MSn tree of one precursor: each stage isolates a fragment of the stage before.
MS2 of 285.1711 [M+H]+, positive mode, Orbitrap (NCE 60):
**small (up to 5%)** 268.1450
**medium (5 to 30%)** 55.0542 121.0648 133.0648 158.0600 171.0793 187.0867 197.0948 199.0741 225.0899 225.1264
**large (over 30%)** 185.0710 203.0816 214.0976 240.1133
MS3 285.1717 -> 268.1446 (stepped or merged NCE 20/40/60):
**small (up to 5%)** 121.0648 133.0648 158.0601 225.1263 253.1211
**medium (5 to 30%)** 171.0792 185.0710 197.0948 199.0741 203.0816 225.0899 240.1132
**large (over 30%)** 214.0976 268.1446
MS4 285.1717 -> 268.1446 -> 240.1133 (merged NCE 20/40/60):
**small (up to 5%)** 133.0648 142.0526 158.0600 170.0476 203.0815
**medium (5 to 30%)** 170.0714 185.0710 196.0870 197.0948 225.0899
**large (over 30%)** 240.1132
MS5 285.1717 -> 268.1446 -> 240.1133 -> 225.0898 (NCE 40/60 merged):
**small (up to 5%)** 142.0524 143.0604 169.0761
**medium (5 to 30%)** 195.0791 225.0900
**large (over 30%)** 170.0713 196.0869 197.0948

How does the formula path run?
C16H21N4O+ -(H3N)-> C16H18N3O+ -(C2H4)-> C14H14N3O+ -(CH3)-> C13H11N3O+
Question: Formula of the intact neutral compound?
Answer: C16H20N4O
Question: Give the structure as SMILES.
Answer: COc1ccc(-c2ccnc(N3CCC(N)CC3)n2)cc1
